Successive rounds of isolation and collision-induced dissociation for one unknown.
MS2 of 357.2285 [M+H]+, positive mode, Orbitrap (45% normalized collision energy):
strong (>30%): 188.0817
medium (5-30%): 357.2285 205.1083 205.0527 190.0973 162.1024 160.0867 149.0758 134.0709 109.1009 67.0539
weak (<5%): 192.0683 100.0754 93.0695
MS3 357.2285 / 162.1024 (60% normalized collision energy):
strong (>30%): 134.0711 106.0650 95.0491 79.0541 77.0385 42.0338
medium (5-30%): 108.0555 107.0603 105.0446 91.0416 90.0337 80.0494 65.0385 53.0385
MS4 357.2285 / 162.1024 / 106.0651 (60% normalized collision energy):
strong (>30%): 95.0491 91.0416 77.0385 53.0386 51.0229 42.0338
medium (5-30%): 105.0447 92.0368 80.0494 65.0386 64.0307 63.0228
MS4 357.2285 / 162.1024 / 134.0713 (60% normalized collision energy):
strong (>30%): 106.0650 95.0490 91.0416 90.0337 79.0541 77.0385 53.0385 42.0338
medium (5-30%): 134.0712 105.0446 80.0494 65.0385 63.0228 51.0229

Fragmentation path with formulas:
C20H29N4O2+, minus C11H17NO2 gives C9H12N3+, minus C2H4N2 gives C7H8N+
C20H29N4O2+, minus C11H17NO2 gives C9H12N3+, minus C2H4 gives C7H8N3+
What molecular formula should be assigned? C20H28N4O2
In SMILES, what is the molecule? CCn1ncc2cc(C(=O)NC3CCC4(CCOCC4)CC3)c(C)nc21
